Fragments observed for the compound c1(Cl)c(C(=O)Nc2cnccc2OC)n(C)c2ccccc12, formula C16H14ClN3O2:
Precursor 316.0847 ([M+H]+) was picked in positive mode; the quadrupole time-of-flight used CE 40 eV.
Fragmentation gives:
123.0002 12
123.0558 5
125.0162 5
131.0736 17
136.0275 15
151.0510 100
164.0268 14
166.0426 7
192.0219 37
264.0775 6
265.0848 6
266.0926 5
Ion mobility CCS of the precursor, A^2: 172.4
